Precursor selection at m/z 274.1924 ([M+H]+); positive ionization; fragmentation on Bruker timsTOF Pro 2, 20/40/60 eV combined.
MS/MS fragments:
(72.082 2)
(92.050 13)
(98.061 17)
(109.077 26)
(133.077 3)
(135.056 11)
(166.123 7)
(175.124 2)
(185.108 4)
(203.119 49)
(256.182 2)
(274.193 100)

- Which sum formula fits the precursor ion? C16H24N3O+
- The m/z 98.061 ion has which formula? C5H8NO+
- Neutral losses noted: C4H9N (pyrrolidine) to 203.119
- What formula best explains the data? C16H23N3O
- Identify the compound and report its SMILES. Cc1cccc(NC2CCC(C(=O)N3CCCC3)C2)n1
